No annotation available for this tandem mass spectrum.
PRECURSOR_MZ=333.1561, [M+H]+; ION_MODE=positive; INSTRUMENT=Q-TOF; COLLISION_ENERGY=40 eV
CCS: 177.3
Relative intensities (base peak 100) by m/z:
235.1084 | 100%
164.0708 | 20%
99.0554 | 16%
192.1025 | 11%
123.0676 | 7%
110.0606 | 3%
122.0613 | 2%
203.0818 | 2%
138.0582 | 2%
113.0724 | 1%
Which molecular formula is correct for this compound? C16H20N4O4. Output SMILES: COc1cc(C2OCCCC2NC(=O)Nc2cc(C)on2)ccn1.
